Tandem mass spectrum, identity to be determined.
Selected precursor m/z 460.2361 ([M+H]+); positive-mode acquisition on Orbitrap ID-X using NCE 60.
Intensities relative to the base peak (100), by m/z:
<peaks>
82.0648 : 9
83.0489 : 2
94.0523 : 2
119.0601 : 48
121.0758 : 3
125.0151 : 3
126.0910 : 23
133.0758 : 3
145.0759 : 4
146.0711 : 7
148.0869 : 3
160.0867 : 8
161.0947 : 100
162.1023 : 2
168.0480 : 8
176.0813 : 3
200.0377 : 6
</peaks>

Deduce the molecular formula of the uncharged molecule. C23H33N5O3S. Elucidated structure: Cc1c(C(=O)N2CCC(C)CC2)c(S(=O)(=O)N2CCN(c3ccccn3)CC2)c(C)n1C. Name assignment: 1-(PYRIDIN-2-YL)-4-{[1,2,5-TRIMETHYL-4-(4-METHYLPIPERIDINE-1-CARBONYL)-1H-PYRROL-3-YL]SULFONYL}PIPERAZINE.
